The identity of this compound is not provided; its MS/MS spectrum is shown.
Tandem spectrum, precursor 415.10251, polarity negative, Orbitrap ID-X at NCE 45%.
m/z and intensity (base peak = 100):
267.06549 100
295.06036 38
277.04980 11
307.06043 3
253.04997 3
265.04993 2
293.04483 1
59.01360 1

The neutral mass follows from [M-H]- as 415.10251 + 1.0073 = 416.1098 Da.
Mass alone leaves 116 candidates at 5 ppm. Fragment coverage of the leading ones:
C22H21FO5S +1.0 ppm, 100%
C11H18F2N6O9 -1.3 ppm, 100%
C14H22F6O5S +1.4 ppm, 100%
C21H20O9 -2.3 ppm, 100%
Tie-break: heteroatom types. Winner C21H20O9 (-2.3 ppm, RDBE 12); runner-up C22H21FO5S needs more element kinds.
Peak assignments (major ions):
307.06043 C18H11O5-, loss of C3H8O4
295.06036 C17H11O5-, loss of C4H8O4
277.04980 C17H9O4-, loss of C4H10O5
267.06549 C16H11O4-, loss of C5H8O5
Natural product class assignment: Shikimates and Phenylpropanoids > Isoflavonoids
Answer: Puerarin; C21H20O9; C1(O)C(CO)OC(c2c(O)ccc3c(=O)c(-c4ccc(O)cc4)coc23)C(O)C1O
